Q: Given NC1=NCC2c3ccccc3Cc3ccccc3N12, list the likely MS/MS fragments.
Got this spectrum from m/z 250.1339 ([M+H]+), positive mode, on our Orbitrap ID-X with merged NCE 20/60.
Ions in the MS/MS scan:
- HIGH [30-100%]: 250.134 [C16H16N3+]
- MID [5-30%]: 91.054 [C7H7+] / 131.060 [C8H7N2+] / 193.088 [C14H11N+] / 208.112 [C15H14N+]
- LOW [0-5%]: 104.049 [C7H6N+] / 106.065 [C7H8N+] / 115.054 [C9H7+] / 117.057 [C8H7N+] / 130.065 [C9H8N+] / 206.096 [C15H12N+]
